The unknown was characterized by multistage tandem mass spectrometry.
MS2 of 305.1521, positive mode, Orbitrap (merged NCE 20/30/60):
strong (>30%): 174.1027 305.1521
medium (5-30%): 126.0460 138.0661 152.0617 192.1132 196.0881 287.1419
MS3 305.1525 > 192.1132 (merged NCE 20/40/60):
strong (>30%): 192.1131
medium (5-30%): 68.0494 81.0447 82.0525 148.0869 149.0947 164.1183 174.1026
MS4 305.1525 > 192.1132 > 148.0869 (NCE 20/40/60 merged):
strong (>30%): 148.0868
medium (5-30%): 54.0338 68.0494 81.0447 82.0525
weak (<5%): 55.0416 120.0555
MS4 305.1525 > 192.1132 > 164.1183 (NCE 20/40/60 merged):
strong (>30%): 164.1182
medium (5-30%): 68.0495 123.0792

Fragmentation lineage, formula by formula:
C14H18FN6O+ -(C4H4FN3)-> C10H14N3O+ -(C2H4O)-> C8H10N3+
C14H18FN6O+ -(C4H4FN3)-> C10H14N3O+ -(CO)-> C9H14N3+
Question: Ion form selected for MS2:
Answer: [M+H]+
Question: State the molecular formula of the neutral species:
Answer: C14H17FN6O
Question: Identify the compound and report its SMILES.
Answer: Fc1cnc(NCC2CCC(c3nc(C4CC4)n[nH]3)O2)nc1
Question: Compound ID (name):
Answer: N-{[(2R,5S)-5-(3-cyclopropyl-1H-1,2,4-triazol-5-yl)oxolan-2-yl]methyl}-5-fluoropyrimidin-2-amine
